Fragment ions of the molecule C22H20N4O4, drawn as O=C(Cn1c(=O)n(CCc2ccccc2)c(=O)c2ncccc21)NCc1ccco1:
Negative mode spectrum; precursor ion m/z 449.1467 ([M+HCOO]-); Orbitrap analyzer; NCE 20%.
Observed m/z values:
44.9976|7.7
256.0718|16.9
266.0926|6.4
280.1080|37.1
403.1403|100.0
